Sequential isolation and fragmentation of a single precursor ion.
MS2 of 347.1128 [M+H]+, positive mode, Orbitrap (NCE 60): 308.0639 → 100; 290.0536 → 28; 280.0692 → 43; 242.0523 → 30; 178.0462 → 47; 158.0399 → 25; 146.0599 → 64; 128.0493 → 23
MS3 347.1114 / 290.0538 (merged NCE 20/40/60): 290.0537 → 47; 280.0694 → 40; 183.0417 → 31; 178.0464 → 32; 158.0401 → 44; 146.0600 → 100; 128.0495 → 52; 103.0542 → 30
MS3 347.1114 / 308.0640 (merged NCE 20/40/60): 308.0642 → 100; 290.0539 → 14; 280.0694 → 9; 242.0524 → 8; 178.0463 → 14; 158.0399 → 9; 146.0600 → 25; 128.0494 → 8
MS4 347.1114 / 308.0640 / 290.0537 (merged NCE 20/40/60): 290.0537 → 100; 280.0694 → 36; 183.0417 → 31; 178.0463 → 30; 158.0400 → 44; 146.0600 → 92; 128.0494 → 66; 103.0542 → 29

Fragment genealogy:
C17H14F3N4O+, minus C3H7N gives C14H7F3N3O+
C17H14F3N4O+, minus FH6N gives C17H8F2N3O+, minus H2O gives C17H6F2N3+
Question: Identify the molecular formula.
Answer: C17H13F3N4O
Question: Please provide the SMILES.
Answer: C=CCNC(=O)c1cnn2c(C(F)(F)F)cc(-c3ccccc3)nc12
